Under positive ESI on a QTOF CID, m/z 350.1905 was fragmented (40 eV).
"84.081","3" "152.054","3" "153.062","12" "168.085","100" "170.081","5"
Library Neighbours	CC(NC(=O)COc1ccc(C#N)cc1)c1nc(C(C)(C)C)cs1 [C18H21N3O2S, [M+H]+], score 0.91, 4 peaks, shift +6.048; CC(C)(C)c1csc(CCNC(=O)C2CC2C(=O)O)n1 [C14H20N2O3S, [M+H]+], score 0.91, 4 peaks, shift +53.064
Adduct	[M+H]+
Candidate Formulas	C18H27N3O2S (+2.4 ppm), C17H29ClFNO3 (+3.5 ppm), C13H28ClN7S (+4.8 ppm), C15H31N3O2S2 (-7.3 ppm), C15H28F5NS (-8.7 ppm); 38 CHNOPSFCl formulas within 10 ppm
Formula	C18H27N3O2S
Fragments	168.085 C9H14NS+, 153.062 C8H11NS+, 152.054 C8H10NS+
Smiles	CC(NC(=O)C1CC(=O)N(CC2CC2)C1)c1nc(C(C)(C)C)cs1
